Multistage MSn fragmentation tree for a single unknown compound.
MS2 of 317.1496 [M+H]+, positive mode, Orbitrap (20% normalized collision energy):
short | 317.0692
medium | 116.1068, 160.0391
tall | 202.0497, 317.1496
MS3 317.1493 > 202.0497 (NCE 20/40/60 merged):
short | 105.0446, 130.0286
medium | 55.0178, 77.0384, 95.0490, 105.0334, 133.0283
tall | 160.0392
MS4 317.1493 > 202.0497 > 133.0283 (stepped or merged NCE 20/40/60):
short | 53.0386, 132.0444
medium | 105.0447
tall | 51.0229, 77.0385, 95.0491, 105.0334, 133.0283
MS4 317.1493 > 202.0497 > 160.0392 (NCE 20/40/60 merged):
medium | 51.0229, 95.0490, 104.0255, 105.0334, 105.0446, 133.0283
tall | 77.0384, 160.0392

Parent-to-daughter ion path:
C17H21N2O4+ -(C6H13NO)-> C11H8NO3+ -(C3H3NO)-> C8H5O2+
C17H21N2O4+ -(C6H13NO)-> C11H8NO3+ -(C2H2O)-> C9H6NO2+
What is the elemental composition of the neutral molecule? C17H20N2O4. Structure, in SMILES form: CC1CN(C(=O)CCN2C(=O)c3ccccc3C2=O)CC(C)O1. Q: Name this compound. 2-[3-(2,6-Dimethyl-morpholin-4-yl)-3-oxo-propyl]-isoindole-1,3-dione.
